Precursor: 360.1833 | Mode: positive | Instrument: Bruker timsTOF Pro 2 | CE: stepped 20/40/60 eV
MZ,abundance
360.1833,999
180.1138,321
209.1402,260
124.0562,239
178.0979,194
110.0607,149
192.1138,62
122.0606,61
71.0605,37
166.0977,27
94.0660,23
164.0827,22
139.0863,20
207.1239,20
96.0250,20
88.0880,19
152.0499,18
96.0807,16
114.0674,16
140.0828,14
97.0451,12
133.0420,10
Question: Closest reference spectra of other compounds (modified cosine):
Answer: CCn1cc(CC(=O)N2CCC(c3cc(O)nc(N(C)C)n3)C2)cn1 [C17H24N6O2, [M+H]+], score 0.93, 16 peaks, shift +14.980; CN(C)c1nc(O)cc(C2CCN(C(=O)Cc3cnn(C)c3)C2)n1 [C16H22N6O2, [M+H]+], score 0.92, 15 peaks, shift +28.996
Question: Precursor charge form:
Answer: [M+H]+
Question: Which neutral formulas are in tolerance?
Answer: C18H22FN5O2 (+0.8 ppm), C14H30FNO6S (-4.9 ppm), C16H32Cl2FNO2 (-9.4 ppm); 49 CHNOPSFCl formulas within 10 ppm
Question: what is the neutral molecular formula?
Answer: C18H22FN5O2
Question: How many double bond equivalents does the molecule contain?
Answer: 10
Question: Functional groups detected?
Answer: amide; pyridine; pyrrolidine; pyrimidine; aryl fluoride
Question: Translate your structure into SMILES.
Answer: CN(C)c1nc(O)cc(C2CCN(C(=O)CCc3cncc(F)c3)C2)n1
Question: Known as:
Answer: 1-{3-[2-(dimethylamino)-6-hydroxypyrimidin-4-yl]pyrrolidin-1-yl}-3-(5-fluoropyridin-3-yl)propan-1-one
